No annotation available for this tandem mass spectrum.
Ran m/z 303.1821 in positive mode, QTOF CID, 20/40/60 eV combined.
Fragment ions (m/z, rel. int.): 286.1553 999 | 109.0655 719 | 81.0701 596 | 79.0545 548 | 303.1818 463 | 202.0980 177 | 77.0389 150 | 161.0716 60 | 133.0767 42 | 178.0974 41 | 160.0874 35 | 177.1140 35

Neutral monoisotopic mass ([M+H]+): 303.1821 - 1.0073 = 302.1748 Da
16 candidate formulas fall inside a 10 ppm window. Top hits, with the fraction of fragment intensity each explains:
C16H22N4O2 +1.8 ppm, 99%
C13H23FN4O3 -2.0 ppm, 59%
C14H27N2O3P -3.7 ppm, 59%
C11H23ClN8 +4.6 ppm, 69%
C9H19FN10O +6.9 ppm, 97%
Most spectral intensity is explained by C16H22N4O2; it sits at +1.8 ppm with RDBE 8.
Fragment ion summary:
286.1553 C16H20N3O2+, loss of ammonia (H3N)
202.0980 C11H12N3O+, loss of C5H11NO
161.0716 C9H9N2O+, loss of C7H14N2O
109.0655 C7H9O+, loss of C9H14N4O
81.0701 C6H9+, loss of C10H14N4O2
79.0545 C6H7+, loss of C10H16N4O2
77.0389 C6H5+, loss of C10H18N4O2
Fragment-to-structure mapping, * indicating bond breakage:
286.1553 *C(=O)c1cn[nH]c1C1CCCCN1C(=O)C#CC(C)(C)C
202.0980 *C#CC(=O)N1CCCCC1c1[nH]ncc1*
109.0655 *C(=O)C#CC(C)(C)C
81.0701 *C#CC(C)(C)C
It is 5-[1-(4,4-dimethylpent-2-ynoyl)piperidin-2-yl]-1H-pyrazole-4-carboxamide, C16H22N4O2; SMILES string CC(C)(C)C#CC(=O)N1CCCCC1c1[nH]ncc1C(N)=O.
